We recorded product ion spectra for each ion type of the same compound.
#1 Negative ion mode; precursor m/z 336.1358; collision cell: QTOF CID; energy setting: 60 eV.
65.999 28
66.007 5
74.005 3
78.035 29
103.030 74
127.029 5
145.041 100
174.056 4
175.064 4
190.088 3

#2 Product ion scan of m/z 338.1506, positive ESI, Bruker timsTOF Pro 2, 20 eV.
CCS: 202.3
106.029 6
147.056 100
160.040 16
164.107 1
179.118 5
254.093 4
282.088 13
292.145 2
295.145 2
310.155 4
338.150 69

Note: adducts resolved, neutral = 337.1431 from 336.1358 as [M-H]-, 337.1433 from 338.1506 as [M+H]+.
formula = C19H19N3O3
fragments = from the [M-H]- precursor, 175.064 C10H9NO2-; 145.041 C8H5N2O-; 127.029 C8H3N2-; 78.035 C5H4N-; 65.999 C3NO-
smiles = C(=O)(Nc1cc(C(C)(C)C)ccc1O)c1cc(-c2cccnc2)on1
name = N-(5-tert-butyl-2-hydroxyphenyl)-5-(pyridin-3-yl)-1,2-oxazole-3-carboxamide
